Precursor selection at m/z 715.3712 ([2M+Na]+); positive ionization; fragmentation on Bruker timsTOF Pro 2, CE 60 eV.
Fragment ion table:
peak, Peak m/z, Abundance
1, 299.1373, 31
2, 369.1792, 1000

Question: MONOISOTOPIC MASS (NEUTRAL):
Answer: 346.1893
Question: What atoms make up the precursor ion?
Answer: C38H52N4NaO8+
Question: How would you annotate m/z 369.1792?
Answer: C19H26N2NaO4+
Question: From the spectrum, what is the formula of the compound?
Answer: C19H26N2O4
Question: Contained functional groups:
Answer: amide, lactam, benzene ring
Question: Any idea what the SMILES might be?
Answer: CN1C(=O)C(C)(C)COc2ccc(NC(=O)CC3CCCCO3)cc21
Question: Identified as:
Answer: 2-(oxan-2-yl)-N-(3,3,5-trimethyl-4-oxo-2,3,4,5-tetrahydro-1,5-benzoxazepin-7-yl)acetamide
